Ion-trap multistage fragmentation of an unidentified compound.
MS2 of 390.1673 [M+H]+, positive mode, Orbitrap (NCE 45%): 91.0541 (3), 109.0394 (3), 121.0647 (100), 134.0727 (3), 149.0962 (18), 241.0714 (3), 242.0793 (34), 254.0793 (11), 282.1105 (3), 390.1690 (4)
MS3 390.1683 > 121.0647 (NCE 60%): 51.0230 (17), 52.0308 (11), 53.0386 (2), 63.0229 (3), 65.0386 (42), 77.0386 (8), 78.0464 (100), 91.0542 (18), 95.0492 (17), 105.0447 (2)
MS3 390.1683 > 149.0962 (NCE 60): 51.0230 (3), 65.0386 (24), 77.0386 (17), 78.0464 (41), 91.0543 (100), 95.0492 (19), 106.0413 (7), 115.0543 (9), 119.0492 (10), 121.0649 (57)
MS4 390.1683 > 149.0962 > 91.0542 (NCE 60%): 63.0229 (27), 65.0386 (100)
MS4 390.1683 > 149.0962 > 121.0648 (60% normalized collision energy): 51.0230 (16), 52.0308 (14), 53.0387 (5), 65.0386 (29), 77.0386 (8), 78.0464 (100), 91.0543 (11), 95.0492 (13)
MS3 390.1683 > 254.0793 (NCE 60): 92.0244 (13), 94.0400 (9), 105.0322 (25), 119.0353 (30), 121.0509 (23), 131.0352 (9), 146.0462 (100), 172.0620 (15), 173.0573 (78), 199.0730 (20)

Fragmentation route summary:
C20H20N7O2+ -(C12H11N7O)-> C8H9O+
C20H20N7O2+ -(C10H7N7O)-> C10H13O+ -(C3H6O)-> C7H7+
C20H20N7O2+ -(C10H7N7O)-> C10H13O+ -(C2H4)-> C8H9O+
C20H20N7O2+ -(C9H12O)-> C11H8N7O+
1. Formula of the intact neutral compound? C20H19N7O2
2. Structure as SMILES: COc1ccc(CCCn2ncc3c2nc(N)n2nc(-c4ccco4)nc32)cc1
